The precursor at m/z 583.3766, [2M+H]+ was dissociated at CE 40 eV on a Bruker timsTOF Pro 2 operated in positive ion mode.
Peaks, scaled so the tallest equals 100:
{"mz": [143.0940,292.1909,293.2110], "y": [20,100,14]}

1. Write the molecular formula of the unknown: C17H25NO3
2. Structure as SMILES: Cc1ccc(C(C)C)cc1OCC(=O)N1CC(C)(CO)C1
3. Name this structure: 1-[3-(hydroxymethyl)-3-methylazetidin-1-yl]-2-[2-methyl-5-(propan-2-yl)phenoxy]ethan-1-one
